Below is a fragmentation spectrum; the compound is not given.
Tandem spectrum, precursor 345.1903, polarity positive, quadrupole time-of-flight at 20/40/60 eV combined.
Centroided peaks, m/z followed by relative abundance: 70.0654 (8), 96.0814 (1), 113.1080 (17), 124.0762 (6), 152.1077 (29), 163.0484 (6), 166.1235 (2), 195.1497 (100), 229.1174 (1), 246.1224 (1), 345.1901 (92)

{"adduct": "[M+H]+", "formula": "C16H23F3N4O", "smiles": "O=C(NC1CCN(Cc2nccn2CC(F)(F)F)CC1)C1CCC1", "name": "N-(1-{[1-(2,2,2-trifluoroethyl)-1H-imidazol-2-yl]methyl}piperidin-4-yl)cyclobutanecarboxamide"}
